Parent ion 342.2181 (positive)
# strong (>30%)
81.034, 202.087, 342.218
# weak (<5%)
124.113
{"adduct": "[M+H]+", "formula": "C20H27N3O2", "fragments": "202.087 C12H12NO2+; 81.034 C5H5O+", "smiles": "Cc1cc(C(=O)NC2CCN3CCCCC23)c(C)n1Cc1ccco1", "name": "1-[(furan-2-yl)methyl]-2,5-dimethyl-N-(octahydroindolizin-1-yl)-1H-pyrrole-3-carboxamide", "instrument": "Bruker timsTOF Pro 2", "collision_energy": "20/40/60 eV combined", "ccs": "192.4"}
